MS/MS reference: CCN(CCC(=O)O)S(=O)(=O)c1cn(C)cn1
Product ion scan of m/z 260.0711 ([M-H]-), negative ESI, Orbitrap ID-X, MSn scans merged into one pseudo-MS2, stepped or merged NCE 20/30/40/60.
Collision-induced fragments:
63.9623 : 33
64.9701 : 32
67.0300 : 3
77.9655 : 7
78.9733 : 3
80.0380 : 4
81.0457 : 12
94.0410 : 2
96.0329 : 4
105.9969 : 9
107.0047 : 3
145.0077 : 8
160.0185 : 16
188.0496 : 100
260.0704 : 5
